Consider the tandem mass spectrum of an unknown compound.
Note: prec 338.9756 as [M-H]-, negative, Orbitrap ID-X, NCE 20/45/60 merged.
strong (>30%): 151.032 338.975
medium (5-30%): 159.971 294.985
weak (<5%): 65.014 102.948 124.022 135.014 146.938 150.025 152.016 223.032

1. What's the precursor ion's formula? C14H9Cl2N2O2S-
2. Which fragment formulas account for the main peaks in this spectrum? 294.985 C13H9Cl2N2S-
3. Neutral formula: C14H10Cl2N2O2S
4. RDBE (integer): 10
5. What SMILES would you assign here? O=c1c2c(C)c(C)sc2[nH]c(=O)n1-c1ccc(Cl)c(Cl)c1
